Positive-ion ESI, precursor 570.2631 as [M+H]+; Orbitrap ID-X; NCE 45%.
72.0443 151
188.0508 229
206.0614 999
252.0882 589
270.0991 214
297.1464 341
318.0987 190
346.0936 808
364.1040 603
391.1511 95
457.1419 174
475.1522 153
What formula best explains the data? C31H32FN7O3. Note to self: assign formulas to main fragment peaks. 297.1464 C15H17N6O+; 206.0614 C11H9FNO2+; 188.0508 C11H7FNO+. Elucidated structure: CN(C)C(=O)c1cc2cnc(Nc3ccc(NC(=O)C4(C(=O)Nc5ccc(F)cc5)CC4)cc3)nc2n1C1CCCC1. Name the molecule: CDK9-IN-8.
